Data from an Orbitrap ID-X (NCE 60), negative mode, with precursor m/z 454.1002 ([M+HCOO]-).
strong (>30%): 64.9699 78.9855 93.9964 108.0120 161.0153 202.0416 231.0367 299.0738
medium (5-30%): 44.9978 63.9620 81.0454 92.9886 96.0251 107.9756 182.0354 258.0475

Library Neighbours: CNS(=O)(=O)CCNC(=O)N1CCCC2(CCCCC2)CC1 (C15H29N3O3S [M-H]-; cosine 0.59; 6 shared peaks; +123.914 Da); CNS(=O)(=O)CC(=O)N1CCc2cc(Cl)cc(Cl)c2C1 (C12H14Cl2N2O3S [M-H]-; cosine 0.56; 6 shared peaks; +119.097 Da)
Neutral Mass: 409.1020
Formula: C17H17F2N5O3S
Precursor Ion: C18H18F2N5O5S-
Class: Anilides
Smiles: c1cc(F)c(C2(C)CS(=O)(=O)N(C)C(N)=N2)cc1NC(=O)c1ccc(F)cn1
Name: Verubecestat
